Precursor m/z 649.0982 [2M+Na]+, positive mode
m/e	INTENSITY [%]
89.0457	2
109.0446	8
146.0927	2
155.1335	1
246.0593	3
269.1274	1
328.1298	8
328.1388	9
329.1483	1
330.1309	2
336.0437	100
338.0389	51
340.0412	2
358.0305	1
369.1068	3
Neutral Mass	313.0539
Formula	C14H16ClNO3S
Groups	carboxylic acid; amide; pyrrolidine; thiophene; aryl chloride
Smiles	O=C(O)C1CC2CCCCC2N1C(=O)c1ccc(Cl)s1
Name	1-(5-chlorothiophene-2-carbonyl)-octahydro-1H-indole-2-carboxylic acid
Instrument	Bruker timsTOF Pro 2
Collision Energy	20/40/60 eV combined
Ccs	244.7
